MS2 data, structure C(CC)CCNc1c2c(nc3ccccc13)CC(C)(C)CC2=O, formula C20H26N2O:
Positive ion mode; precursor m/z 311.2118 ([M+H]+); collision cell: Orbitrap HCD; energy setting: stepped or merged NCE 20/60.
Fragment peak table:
157.076 7 C10H9N2+
185.071 17 C11H9N2O+
211.087 8 C13H11N2O+
225.102 6 C14H13N2O+
226.123 8 C15H16NO+
227.154 14 C15H19N2+
241.134 81 C15H17N2O+
311.212 100 C20H27N2O+
